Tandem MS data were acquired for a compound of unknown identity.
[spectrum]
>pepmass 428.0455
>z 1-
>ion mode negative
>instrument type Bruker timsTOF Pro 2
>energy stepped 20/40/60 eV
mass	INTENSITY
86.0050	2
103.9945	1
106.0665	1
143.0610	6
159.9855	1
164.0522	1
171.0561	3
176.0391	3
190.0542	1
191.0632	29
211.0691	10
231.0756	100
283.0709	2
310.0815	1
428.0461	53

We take [M-H]-, so the intact neutral weighs 428.0455 + 1.0073 = 429.0528 Da.
Mass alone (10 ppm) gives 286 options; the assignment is C18H15ClF3N3O2S, error +0.5 ppm, RDBE 11.
Given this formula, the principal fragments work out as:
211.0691 C10H9F2N2O-, loss of C8H5ClFNOS
143.0610 C9H7N2-, loss of C9H7ClF3NO2S
The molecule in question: 3-({[5-(5-chlorothiophen-2-yl)-1,2-oxazol-4-yl]methyl}amino)-4-methyl-N-(2,2,2-trifluoroethyl)benzamide (C18H15ClF3N3O2S), SMILES Cc1ccc(C(=O)NCC(F)(F)F)cc1NCc1cnoc1-c1ccc(Cl)s1.
